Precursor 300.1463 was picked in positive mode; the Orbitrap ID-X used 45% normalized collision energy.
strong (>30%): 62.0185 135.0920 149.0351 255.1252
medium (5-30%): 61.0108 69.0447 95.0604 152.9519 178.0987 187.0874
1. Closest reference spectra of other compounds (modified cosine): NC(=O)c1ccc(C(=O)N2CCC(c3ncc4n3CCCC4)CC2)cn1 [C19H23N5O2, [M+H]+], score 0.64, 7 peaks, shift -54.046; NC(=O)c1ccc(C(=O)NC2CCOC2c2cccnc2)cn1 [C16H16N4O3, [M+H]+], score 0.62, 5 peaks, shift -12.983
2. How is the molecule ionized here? [M+H]+
3. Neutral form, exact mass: 299.1382
4. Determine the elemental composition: C15H17N5O2
5. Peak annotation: 255.1252 C14H15N4O+, 187.0874 C11H11N2O+, 149.0351 C7H5N2O2+, 135.0920 C8H11N2+, 95.0604 C5H7N2+, 69.0447 C3H5N2+
6. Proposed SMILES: NC(=O)c1ccc(C(=O)N2CCCC(c3ncc[nH]3)C2)cn1
7. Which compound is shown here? 5-[3-(1H-imidazol-2-yl)piperidine-1-carbonyl]pyridine-2-carboxamide
